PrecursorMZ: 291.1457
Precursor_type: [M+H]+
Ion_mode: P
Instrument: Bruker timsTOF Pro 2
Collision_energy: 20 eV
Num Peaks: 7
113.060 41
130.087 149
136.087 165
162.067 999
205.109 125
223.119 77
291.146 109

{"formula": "C14H18N4O3", "rdbe": "8", "smiles": "O=C(NCCOC(=O)C1CC1)Nc1ccc(C2CC2)nn1"}
